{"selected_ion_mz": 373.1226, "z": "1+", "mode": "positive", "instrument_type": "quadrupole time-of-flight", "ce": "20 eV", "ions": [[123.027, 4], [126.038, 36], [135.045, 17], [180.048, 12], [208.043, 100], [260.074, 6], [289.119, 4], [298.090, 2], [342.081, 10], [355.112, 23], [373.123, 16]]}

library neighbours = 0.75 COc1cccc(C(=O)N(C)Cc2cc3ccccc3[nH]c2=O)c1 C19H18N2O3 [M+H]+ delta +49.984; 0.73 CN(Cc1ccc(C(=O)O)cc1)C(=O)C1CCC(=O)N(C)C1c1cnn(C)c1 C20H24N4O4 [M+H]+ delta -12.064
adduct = [M+H]+
formula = C19H20N2O4S
precursor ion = C19H21N2O4S+
neutral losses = H2O (water) to 355.112
name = 4-({N-methyl-1-[1-methyl-5-oxo-2-(thiophen-2-yl)pyrrolidin-3-yl]formamido}methyl)benzoic acid
smiles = CN(Cc1ccc(C(=O)O)cc1)C(=O)C1CC(=O)N(C)C1c1cccs1
